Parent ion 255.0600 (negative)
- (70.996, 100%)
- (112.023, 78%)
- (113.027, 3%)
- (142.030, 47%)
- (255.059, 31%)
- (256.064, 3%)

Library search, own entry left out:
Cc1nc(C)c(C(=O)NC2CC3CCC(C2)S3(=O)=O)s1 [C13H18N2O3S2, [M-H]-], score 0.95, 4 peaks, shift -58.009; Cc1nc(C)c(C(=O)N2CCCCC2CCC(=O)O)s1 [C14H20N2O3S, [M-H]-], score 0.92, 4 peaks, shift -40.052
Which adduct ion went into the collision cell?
[M-H]-
Mass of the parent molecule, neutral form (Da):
256.0670
Candidate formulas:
C14H12N2OS (+0.9 ppm), C6H16N4O3S2 (+3.5 ppm), C9H12F4N2S (+6.0 ppm), C13H17ClOS (-6.2 ppm), C9H18FO3PS (-10.0 ppm); 27 CHNOPSFCl formulas within 10 ppm
What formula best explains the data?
C14H12N2OS
Main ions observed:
142.030 C9H4NO-; 112.023 C5H6NS-
SMILES:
C#Cc1cccc(NC(=O)c2sc(C)nc2C)c1
Instrument:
Bruker timsTOF Pro 2
Energy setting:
20/40/60 eV combined
Collision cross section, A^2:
161.6
